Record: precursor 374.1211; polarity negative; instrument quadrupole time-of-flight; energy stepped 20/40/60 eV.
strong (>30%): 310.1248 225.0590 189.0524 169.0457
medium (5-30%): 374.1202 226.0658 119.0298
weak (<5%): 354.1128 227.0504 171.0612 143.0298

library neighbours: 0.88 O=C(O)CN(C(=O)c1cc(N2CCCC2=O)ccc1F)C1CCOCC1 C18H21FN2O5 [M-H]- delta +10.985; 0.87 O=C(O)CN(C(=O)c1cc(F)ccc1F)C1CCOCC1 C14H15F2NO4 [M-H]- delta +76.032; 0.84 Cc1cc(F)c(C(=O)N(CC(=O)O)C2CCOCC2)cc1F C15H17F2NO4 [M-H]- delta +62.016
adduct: [M-H]-
candidate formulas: C20H19F2NO4 (+0.4 ppm), C17H20F3NO5 (-2.6 ppm), C10H20ClF6N5O (+6.2 ppm), C15H25F4NOS2 (-8.0 ppm); 99 CHNOPSFCl formulas within 10 ppm
formula: C20H19F2NO4
smiles: O=C(O)CN(C(=O)c1ccc(-c2ccc(F)cc2)cc1F)C1CCOCC1
